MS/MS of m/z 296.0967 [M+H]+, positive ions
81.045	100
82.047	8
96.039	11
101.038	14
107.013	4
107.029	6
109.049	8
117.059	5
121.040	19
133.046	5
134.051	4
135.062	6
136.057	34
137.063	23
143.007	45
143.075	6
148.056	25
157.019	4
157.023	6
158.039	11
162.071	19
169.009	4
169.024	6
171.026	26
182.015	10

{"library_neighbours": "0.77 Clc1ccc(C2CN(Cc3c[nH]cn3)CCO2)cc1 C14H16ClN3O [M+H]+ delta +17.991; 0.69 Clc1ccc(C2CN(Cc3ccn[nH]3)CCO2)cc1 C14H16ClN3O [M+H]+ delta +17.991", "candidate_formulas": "C7H14F5N5S (+1.4 ppm), C14H15ClFN3O (+2.2 ppm), C8H16F3NO7 (+5.2 ppm); 37 CHNOPSFCl formulas within 10 ppm", "formula": "C14H15ClFN3O", "fragments": "162.071 C10H9FN+, 148.056 C9H7FN+, 143.007 C7H5ClF+, 137.063 C8H8FN+, 136.057 C8H7FN+, 121.040 C6H5N2O+, 101.038 C8H5+, 81.045 C4H5N2+", "rdbe": "8", "smiles": "Fc1ccc(C2CN(Cc3c[nH]cn3)CCO2)c(Cl)c1", "instrument": "Bruker timsTOF Pro 2", "collision_energy": "60 eV", "ccs": "164.8"}
